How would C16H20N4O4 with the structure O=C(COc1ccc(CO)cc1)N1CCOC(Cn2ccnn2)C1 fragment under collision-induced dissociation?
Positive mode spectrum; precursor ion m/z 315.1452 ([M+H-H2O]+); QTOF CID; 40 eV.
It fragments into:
80.0499:88[C5H6N+] 82.0401:407[C3H4N3+] 82.0655:160[C5H8N+] 84.0446:114[C4H6NO+] 98.0609:306[C5H8NO+] 99.0684:388 100.0760:798[C5H10NO+] 109.0518:240[C4H5N4+] 112.0765:391[C6H10NO+] 125.0718:80[C6H9N2O+] 153.0778:999[C6H9N4O+] 154.0621:232 179.0932:458[C8H11N4O+] 181.1060:214 209.1035:425[C9H13N4O2+]
Collision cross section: 162.3
